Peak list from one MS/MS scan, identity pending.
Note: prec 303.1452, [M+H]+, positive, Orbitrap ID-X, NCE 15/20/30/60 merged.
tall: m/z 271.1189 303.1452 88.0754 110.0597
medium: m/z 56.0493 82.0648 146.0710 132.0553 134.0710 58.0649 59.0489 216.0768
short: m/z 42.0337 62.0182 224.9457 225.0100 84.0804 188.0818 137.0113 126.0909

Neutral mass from [M+H]+: 303.1452 - 1.0073 = 302.1379 Da.
Against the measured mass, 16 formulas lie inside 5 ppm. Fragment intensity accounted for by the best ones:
C15H18N4O3 +0.1 ppm, 97%
C11H22F3N2O2P +2.7 ppm, 72%
C10H19ClN8O +2.9 ppm, 88%
C9H19N8O2P +3.5 ppm, 96%
C12H19FN4O4 -3.7 ppm, 86%
Final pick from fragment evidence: C15H18N4O3, at +0.1 ppm, RDBE 9.
What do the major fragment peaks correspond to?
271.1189 C14H15N4O2+, loss of methanol (CH4O)
110.0597 C6H8NO+, loss of C9H11N3O2
88.0754 C4H10NO+, loss of C11H9N3O2
82.0648 C5H8N+, loss of C10H11N3O3
56.0493 C3H6N+, loss of C12H13N3O3
Fragment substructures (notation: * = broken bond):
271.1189 *CCN1CC(C(=O)Nc2ccc3[nH]ncc3c2)CC1=O
110.0597 *CCN1CC(*)CC1=O
88.0754 *CN(*)CCOC
Spectrum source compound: [nH]1ncc2cc(NC(=O)C3CC(=O)N(CCOC)C3)ccc12, C15H18N4O3.
